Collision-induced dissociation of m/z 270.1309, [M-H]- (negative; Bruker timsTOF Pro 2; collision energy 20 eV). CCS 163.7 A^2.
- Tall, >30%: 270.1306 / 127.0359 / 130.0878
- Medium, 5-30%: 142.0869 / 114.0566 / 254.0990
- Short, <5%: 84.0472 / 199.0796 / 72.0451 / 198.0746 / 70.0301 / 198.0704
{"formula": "C14H19F2NO2", "fragments": "254.0990 C13H14F2NO2-, 142.0869 C7H12NO2-, 130.0878 C6H12NO2-, 127.0359 C7H5F2-, 114.0566 C5H8NO2-, 84.0472 C4H6NO-, 72.0451 C3H6NO-", "smiles": "CC(C)(O)CNC(=O)CCCc1ccc(F)c(F)c1"}
